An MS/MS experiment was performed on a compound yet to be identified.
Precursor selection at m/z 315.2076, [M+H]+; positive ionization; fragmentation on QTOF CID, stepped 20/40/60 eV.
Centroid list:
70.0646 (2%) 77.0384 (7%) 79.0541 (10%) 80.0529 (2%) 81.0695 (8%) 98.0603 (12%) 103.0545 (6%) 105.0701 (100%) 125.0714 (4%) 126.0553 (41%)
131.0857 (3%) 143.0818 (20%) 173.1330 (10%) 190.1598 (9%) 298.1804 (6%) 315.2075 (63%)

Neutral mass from [M+H]+: 315.2076 - 1.0073 = 314.2003 Da.
19 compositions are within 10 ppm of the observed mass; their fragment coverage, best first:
C19H26N2O2 +2.8 ppm, 95%
C16H30N2O2S -7.9 ppm, 85%
C16H27FN2O3 -0.8 ppm, 84%
C12H23FN8O +7.8 ppm, 67%
Given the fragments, C19H26N2O2 is the most plausible formula (+2.8 ppm; RDBE 8).
Product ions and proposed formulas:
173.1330 C13H17+, loss of C6H10N2O2
143.0818 C6H11N2O2+, loss of C13H16
126.0553 C6H8NO2+, loss of C13H19N
105.0701 C8H9+, loss of C11H18N2O2
98.0603 C5H8NO+, loss of C14H19NO
Annotation: Cc1cccc(C2(CNC(=O)C3CCNC(=O)C3)CCCC2)c1, C19H26N2O2
